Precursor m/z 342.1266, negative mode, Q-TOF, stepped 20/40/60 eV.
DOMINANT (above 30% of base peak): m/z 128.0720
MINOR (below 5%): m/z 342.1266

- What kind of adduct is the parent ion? [M-H]-
- Formulas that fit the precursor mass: C11H18FN9OS (-0.1 ppm), C20H22ClNO2 (-0.1 ppm), C15H19F2N3O4 (-1.4 ppm), C10H25N5O4S2 (-2.7 ppm), C16H15F2N7 (-5.3 ppm); 60 CHNOPSFCl formulas within 10 ppm
- Deduce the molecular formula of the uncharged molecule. C15H19F2N3O4
- Structure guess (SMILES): O=C(O)C1CCN(C(=O)NCc2cccnc2OCC(F)F)CC1
